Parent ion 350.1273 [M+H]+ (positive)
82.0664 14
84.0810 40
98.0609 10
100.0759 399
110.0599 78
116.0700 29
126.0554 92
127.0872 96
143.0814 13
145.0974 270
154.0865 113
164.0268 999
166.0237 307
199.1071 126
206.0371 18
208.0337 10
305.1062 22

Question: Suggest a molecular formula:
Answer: C17H20ClN3O3
Question: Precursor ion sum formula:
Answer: C17H21ClN3O3+
Question: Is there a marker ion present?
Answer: 84.0810 = tetrahydropyridinium (piperidine type)
Question: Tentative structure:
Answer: C(Cn1ccc2cc(Cl)ccc21)C(=O)N1CCCC(O)(C(N)=O)C1
Question: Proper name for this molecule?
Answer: 1-[3-(5-chloro-1H-indol-1-yl)propanoyl]-3-hydroxypiperidine-3-carboxamide
Question: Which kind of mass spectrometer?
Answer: Bruker timsTOF Pro 2
Question: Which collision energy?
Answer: 40 eV
Question: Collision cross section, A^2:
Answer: 174.7
